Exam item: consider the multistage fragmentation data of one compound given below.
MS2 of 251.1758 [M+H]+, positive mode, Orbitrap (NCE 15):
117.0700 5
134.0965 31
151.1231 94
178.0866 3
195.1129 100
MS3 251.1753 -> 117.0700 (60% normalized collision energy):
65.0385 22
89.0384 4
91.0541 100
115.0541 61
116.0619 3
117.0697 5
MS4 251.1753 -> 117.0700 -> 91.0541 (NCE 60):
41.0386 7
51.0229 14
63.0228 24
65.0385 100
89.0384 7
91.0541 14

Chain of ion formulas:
C14H23N2O2+ -(C5H14N2O2)-> C9H9+ -(C2H2)-> C7H7+
Molecular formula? C14H22N2O2. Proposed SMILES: CC(C)(C)OC(=O)NC(CN)Cc1ccccc1.
